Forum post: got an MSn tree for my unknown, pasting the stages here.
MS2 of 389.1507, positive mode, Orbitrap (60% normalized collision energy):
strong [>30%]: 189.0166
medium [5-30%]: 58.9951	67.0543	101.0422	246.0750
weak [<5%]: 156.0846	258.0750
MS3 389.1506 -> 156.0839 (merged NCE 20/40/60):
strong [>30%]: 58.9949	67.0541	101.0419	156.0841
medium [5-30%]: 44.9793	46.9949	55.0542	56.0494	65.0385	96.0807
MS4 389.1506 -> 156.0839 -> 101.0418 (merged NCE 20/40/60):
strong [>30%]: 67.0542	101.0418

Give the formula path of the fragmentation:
C18H24F3N2O2S+ -(C10H10F3NO2)-> C8H14NS+ -(C3H5N)-> C5H9S+
adduct	[M+H]+
formula	C18H23F3N2O2S
smiles	O=C(c1ccc(OC(F)(F)F)cc1)N1CCCN(C2CCSCC2)CC1
